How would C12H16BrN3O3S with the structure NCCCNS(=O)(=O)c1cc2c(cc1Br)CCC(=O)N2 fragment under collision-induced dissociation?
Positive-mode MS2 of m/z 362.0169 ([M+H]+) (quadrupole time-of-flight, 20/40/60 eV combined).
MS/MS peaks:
90.0469 2
103.0419 2
117.0577 25 C8H7N+
181.9606 9 C7H5BrN+
195.9766 32 C8H7BrN+
223.9711 100 C9H7BrNO+
237.9872 11
287.9333 13 C9H7BrNO3S+
316.9595 23 C10H10BrN2O3S+
344.9910 29 C12H14BrN2O3S+
362.0171 91 C12H17BrN3O3S+
